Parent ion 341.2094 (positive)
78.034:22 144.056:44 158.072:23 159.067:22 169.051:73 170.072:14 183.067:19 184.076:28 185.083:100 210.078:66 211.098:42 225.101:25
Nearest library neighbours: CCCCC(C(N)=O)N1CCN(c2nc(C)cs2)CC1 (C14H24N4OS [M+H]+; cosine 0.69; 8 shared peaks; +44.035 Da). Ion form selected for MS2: [M+H]+. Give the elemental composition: C18H24N6O. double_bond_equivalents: 10. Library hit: 2-(4-{3-cyanoimidazo[1,2-a]pyridin-2-yl}piperazin-1-yl)-N-(propan-2-yl)propanamide. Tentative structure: CC(C)NC(=O)C(C)N1CCN(c2nc3ccccn3c2C#N)CC1. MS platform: Bruker timsTOF Pro 2. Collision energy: 60 eV. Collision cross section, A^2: 191.7.
